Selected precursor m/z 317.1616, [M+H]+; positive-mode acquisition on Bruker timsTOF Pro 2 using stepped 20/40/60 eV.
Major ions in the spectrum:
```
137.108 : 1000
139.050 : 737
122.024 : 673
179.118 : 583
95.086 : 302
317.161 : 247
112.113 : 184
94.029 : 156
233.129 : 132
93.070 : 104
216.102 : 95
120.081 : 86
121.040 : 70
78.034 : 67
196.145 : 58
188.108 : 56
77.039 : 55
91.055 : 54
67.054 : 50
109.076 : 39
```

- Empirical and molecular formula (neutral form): C16H20N4O3
- Output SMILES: Cc1nc(C2(NC(=O)c3ccc(O)nc3)CCCCCC2)no1
